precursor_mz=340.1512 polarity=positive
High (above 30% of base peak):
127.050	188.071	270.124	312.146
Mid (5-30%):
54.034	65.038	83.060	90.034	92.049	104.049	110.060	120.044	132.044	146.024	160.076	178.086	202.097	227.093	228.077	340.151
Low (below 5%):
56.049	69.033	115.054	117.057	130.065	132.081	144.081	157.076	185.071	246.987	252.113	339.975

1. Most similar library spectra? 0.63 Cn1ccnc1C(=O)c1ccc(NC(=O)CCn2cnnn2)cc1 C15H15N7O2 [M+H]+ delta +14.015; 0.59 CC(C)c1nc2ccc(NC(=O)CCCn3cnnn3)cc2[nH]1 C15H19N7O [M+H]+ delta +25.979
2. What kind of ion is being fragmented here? [M+H]+
3. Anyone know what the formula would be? C16H17N7O2
4. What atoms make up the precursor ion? C16H18N7O2+
5. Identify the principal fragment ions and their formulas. 270.124 C15H16N3O2+; 202.097 C11H12N3O+; 188.071 C11H10NO2+
6. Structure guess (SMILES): C(CC(=O)Nc1cccc(C(=O)c2nccn2C)c1)Cn1cnnn1
7. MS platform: Orbitrap ID-X, MSn scans merged into one pseudo-MS2
8. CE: stepped or merged NCE 20/30/40/60
